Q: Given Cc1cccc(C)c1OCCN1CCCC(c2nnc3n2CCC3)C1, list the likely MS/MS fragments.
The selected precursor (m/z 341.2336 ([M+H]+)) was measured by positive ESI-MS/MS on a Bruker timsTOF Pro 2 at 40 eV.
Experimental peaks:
83.074 (9), 110.072 (100), 110.097 (13), 111.104 (7), 123.080 (15), 136.088 (66), 149.096 (20), 150.103 (17), 162.104 (29), 164.118 (48), 176.119 (34), 191.130 (6), 192.139 (66), 218.155 (7), 219.161 (36), 341.235 (37)
